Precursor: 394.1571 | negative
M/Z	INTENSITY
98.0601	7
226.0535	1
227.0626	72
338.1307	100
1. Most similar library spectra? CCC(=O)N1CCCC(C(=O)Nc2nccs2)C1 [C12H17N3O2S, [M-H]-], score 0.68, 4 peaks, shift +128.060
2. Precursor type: [M-H]-
3. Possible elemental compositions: C22H22FN3O3 (-0.4 ppm), C14H24ClF2N7O2 (-1.1 ppm), C15H28ClFN5O2P (-2.4 ppm), C17H22F5N3O2 (+2.9 ppm); 100 CHNOPSFCl formulas within 10 ppm
4. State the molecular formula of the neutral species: C22H22FN3O3
5. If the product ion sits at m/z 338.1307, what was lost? C3H4O
6. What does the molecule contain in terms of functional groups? amide; benzene ring; piperidine; aryl fluoride
7. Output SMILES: CCC(=O)N1CCCC(C(=O)Nc2ccc3nc(-c4ccc(F)cc4)oc3c2)C1
8. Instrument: Bruker timsTOF Pro 2
9. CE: 40 eV
10. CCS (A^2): 214.6
